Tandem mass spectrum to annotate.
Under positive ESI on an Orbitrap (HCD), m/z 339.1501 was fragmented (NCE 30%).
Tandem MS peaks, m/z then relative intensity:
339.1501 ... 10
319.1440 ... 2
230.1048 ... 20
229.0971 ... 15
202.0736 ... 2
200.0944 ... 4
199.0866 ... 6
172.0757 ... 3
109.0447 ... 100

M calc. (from [M+H]+): 339.1501 - 1.0073 = 338.1428 Da
Elemental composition C20H19FN2O2 (-0.7 ppm, RDBE 12), picked from 28 formulas within 5 ppm.
Which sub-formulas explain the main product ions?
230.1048 C13H14N2O2+, loss of C7H6F
229.0971 C13H13N2O2+, loss of C7H7F
200.0944 C12H12N2O+, loss of C8H8FO
199.0866 C12H11N2O+, loss of C8H9FO
109.0447 C7H6F+, loss of C13H14N2O2; fluorobenzyl
Cleaved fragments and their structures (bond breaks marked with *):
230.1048 *Oc1cccc2ccc(N3CCOCC3)nc12
229.0971 *Oc1cccc2ccc(N3CCOCC3)nc12
109.0447 *Cc1ccc(F)cc1
ID: Fc1ccc(COc2cccc3ccc(N4CCOCC4)nc23)cc1  FORMULA: C20H19FN2O2
